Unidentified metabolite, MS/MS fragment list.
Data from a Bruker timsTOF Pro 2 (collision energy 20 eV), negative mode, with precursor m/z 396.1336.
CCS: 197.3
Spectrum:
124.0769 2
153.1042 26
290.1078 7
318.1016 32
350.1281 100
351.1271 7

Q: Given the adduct [M+HCOO]-, what is the neutral mass? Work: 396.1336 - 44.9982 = 351.1354 Da.
Of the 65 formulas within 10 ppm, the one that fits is C17H22ClN3O3 (+1.2 ppm, RDBE 8).
Major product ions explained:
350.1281 C17H21ClN3O3-, loss of formic acid from the adduct (CH2O2)
318.1016 C16H17ClN3O2-, loss of C2H6O3
290.1078 C15H17ClN3O-, loss of C3H6O4
153.1042 C8H13N2O-, loss of C10H10ClNO4
Substructures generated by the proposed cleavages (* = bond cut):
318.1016 *c1cc(Cl)ccc1CNC(=O)N1CC(NC(=O)C2CCC2)C1
153.1042 *N1CC(NC(=O)C2CCC2)C1
Output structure COc1cc(Cl)ccc1CNC(=O)N1CC(NC(=O)C2CCC2)C1, formula C17H22ClN3O3.
